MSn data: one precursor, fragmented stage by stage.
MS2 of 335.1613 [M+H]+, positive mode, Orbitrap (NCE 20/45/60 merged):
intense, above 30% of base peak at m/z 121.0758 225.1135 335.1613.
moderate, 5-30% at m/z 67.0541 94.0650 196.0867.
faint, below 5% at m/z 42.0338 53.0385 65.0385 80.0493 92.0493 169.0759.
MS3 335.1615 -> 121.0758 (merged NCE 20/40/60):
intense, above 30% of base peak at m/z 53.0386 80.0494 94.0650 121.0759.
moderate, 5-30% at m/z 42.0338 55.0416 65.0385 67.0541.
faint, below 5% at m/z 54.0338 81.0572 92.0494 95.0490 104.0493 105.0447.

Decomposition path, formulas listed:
C18H19N6O+ -(C11H10N4O)-> C7H9N2+
Give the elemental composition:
C18H18N6O
Give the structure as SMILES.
c1cncc(-c2nc3c(c(NCc4nc(C5CC5)no4)n2)CCC3)c1
